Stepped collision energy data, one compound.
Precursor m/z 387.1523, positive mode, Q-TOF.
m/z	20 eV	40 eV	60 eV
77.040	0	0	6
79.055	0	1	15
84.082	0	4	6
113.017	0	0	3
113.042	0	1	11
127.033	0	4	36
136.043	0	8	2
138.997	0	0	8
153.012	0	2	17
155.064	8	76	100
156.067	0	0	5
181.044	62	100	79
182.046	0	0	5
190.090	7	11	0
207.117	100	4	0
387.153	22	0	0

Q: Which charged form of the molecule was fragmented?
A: [M+H]+
Q: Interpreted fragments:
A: 190.090 C8H16NO2S+, 181.044 C8H9N2OS+, 155.064 C7H11N2S+, 153.012 C6H5N2OS+, 127.033 C5H7N2S+
Q: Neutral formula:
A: C16H26N4O3S2
Q: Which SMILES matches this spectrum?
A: CCCS(=O)(=O)N1CCC(NC(=O)Nc2nc3c(s2)CCCC3)CC1
